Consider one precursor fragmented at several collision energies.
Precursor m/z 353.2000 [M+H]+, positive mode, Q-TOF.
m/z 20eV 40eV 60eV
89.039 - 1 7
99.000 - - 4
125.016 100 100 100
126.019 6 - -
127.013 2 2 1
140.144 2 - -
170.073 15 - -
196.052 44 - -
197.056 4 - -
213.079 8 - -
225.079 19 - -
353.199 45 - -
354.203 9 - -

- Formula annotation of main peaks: 225.079 C11H14ClN2O+, 196.052 C10H11ClNO+, 170.073 C9H13ClN+, 125.016 C7H6Cl+
- Which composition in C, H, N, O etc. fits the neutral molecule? C19H29ClN2O2
- Identify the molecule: 3-{[(2S,3R)-2-tert-butyloxolan-3-yl]methyl}-1-[(2-chlorophenyl)methyl]-1-ethylurea
- Give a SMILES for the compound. CCN(Cc1ccccc1Cl)C(=O)NCC1CCOC1C(C)(C)C
